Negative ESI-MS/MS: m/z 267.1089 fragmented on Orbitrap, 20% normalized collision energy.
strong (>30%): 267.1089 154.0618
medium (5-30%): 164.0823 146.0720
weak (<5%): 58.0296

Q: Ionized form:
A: [M-H]-
Q: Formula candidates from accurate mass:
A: C10H20O8 (+1.3 ppm), C12H17FN4S (+1.4 ppm), C11H19ClF2N2O (+2.9 ppm), C11H16N4O4 (-3.6 ppm); 8 CHNOPSFCl formulas within 5 ppm
Q: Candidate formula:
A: C11H16N4O4
Q: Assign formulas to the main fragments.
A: 164.0823 C8H10N3O-, 154.0618 C6H8N3O2-, 146.0720 C8H8N3-, 58.0296 C2H4NO-
Q: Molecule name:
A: Acetylcarnosine
Q: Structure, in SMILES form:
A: C(=O)(CCNC(C)=O)NC(Cc1cnc[nH]1)C(=O)O
